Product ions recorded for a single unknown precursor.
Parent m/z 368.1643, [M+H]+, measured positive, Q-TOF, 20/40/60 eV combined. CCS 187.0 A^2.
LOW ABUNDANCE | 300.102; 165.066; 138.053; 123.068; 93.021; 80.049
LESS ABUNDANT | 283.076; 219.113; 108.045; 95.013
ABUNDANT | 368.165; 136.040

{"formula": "C17H25N3O4S", "smiles": "COc1ccc(C(=O)N2CCCC(S(=O)(=O)NC3CCCC3)C2)cn1", "name": "N-cyclopentyl-1-(6-methoxypyridine-3-carbonyl)piperidine-3-sulfonamide"}
